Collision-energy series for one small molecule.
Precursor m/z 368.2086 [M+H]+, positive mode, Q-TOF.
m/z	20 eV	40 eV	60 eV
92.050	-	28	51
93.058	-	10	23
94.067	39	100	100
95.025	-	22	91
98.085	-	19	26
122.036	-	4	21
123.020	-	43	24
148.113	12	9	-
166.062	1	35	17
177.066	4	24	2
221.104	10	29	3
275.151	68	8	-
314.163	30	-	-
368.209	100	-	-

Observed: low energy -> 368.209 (C20H26N5O2+) base peak; high energy -> 94.067 (C6H8N+) base peak.
formula	C20H25N5O2
smiles	CC1CN(Cc2cccnc2)CCN1C(=O)c1cnc(OCC2CC2)cn1
